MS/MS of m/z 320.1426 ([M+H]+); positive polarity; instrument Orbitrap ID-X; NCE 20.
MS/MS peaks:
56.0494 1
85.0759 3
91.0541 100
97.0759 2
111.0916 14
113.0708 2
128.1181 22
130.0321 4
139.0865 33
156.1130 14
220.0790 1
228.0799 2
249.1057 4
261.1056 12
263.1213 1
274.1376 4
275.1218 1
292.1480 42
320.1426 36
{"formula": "C16H21N3O2S", "smiles": "O=C1CN(C2CN(C(=O)CSCc3ccccc3)C2)CCN1"}
